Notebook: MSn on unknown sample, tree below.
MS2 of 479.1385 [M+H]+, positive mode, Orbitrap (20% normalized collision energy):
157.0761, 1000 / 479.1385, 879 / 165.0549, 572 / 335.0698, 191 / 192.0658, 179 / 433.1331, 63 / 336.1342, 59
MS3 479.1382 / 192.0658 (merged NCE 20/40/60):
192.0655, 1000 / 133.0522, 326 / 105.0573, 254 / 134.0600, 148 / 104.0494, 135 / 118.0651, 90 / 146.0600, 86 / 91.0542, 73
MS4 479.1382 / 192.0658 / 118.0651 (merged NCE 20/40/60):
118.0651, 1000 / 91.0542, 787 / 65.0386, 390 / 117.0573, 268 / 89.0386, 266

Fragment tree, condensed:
C24H23N4O5S+, minus C14H13N3O2S gives C10H10NO3+
Q: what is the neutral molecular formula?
C24H22N4O5S
What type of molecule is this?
Organoheterocyclic compounds > Azoles > Pyrazoles
Which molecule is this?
Taprenepag
Structure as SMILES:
O=C(O)COc1cccc(CN(Cc2ccc(-n3cccn3)cc2)S(=O)(=O)c2cccnc2)c1
